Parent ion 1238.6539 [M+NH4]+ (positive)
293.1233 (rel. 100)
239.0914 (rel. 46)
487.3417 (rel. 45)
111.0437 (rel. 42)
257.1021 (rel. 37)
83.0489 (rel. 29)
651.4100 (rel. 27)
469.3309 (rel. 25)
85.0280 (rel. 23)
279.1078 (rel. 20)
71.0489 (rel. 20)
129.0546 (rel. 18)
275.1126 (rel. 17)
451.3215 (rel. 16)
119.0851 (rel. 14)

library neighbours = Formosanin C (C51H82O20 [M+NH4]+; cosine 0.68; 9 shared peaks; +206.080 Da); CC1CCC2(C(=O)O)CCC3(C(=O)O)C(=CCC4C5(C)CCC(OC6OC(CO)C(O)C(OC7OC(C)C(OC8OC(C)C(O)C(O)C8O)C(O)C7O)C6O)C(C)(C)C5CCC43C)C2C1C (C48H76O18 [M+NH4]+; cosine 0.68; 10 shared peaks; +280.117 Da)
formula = C59H96O26
precursor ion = C59H100NO26+
fragments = 293.1233 C12H21O8+, 257.1021 C12H17O6+, 239.0914 C12H15O5+, 111.0437 C6H7O2+, 83.0489 C5H7O+
rdbe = 12
groups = ester, alcohol, glycoside
smiles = O(C1OCC(O)C(OC2OC(C)C(O)C(O)C2O)C1O)C1C(C)OC(OC2C(OC(=O)C34CCC(C)(C)CC3C3=CCC5C6(C)CC(O)C(OC7OC(C)C(O)C(O)C7O)C(C)(CO)C6CCC5(C)C3(C)CC4O)OC(C)C(O)C2O)C(O)C1O
instrument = Orbitrap ID-X
collision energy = stepped or merged NCE 15/20/60
